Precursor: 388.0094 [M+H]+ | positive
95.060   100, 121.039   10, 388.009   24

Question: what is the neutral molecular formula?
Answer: C17H11BrFN3O2
Question: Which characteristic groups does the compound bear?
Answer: amide; ketone; benzene ring; pyridine; aryl fluoride; aryl bromide
Question: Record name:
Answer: ERK5-IN-2
Question: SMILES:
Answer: O=C(Nc1cccnc1)c1cc(C(=O)c2c(F)cccc2Br)c[nH]1
Question: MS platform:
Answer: Orbitrap ID-X
Question: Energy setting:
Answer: NCE 20
